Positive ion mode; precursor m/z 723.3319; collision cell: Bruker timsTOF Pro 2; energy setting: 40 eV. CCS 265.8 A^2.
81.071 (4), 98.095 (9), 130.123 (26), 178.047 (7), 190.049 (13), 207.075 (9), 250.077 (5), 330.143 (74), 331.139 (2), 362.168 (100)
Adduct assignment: [2M+H]+
Based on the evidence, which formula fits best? C16H22F3N3O3
Key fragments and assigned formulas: 178.047 C7H7F3NO+, 130.123 C7H16NO+, 98.095 C6H12N+, 81.071 C6H9+
Which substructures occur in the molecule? methoxy; urea; pyridine; trifluoromethyl
Tentative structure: FC(F)(F)COc1ccc(CNC(=O)NC2CCC(OC)CC2)cn1
